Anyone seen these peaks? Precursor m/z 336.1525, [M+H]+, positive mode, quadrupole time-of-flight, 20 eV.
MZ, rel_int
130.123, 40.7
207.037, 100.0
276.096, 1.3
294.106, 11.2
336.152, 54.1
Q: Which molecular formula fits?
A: C17H19F2N3O2
Q: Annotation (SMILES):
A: CC(C)OC1CCN(C(=O)c2c[nH]nc2-c2c(F)cccc2F)C1
